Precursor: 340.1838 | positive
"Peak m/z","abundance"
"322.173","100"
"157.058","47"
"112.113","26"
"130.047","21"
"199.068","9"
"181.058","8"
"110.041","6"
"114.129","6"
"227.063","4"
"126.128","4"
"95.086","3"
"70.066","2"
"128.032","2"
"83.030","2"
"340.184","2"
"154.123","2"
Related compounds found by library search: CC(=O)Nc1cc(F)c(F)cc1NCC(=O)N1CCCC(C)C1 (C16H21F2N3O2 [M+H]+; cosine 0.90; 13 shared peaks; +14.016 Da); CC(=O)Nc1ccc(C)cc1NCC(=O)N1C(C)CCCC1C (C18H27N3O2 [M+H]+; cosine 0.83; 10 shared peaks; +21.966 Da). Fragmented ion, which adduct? [M+H]+. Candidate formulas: C17H23F2N3O2 (+2.0 ppm), C15H28F2NO3P (-2.8 ppm), C12H26FN5O3S (+7.3 ppm); 33 CHNOPSFCl formulas within 10 ppm. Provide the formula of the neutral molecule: C17H23F2N3O2. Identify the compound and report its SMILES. CC(=O)Nc1cc(F)c(F)cc1NCC(=O)N1C(C)CCCC1C. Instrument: Bruker timsTOF Pro 2. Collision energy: stepped 20/40/60 eV. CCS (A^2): 179.6.
